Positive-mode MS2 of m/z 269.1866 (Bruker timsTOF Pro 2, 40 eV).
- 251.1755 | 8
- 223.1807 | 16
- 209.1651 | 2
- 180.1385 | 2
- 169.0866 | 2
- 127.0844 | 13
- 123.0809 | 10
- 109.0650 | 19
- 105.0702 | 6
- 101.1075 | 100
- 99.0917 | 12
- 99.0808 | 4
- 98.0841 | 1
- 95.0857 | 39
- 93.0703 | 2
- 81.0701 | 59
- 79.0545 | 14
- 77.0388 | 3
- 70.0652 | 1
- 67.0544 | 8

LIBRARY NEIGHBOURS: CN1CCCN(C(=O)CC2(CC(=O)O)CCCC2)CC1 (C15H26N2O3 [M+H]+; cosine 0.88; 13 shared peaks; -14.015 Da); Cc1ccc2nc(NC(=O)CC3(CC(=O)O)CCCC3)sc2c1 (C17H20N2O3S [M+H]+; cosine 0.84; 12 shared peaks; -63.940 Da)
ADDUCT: [M+H]+
FORMULA: C14H24N2O3
RDBE: 4
SMILES: CN1CCN(C(=O)CC2(CC(=O)O)CCCC2)CC1
